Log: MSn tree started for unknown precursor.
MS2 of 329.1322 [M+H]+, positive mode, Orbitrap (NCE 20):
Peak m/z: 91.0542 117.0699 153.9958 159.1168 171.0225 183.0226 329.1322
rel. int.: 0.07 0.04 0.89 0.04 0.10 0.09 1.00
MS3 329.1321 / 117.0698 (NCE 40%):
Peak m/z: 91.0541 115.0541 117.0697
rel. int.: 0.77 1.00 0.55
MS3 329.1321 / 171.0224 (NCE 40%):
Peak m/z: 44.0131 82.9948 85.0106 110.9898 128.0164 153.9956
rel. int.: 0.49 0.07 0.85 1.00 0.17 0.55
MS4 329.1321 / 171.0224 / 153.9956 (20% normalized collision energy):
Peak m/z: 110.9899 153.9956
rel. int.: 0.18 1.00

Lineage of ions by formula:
C18H21N2O2S+, minus C9H12N2O2S gives C9H9+
C18H21N2O2S+, minus C12H14 gives C6H7N2O2S+, minus H3N gives C6H4NO2S+
{"formula": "C18H20N2O2S", "smiles": "NC(=O)c1csc(C(=O)N2CCCC2CCc2ccccc2)c1"}
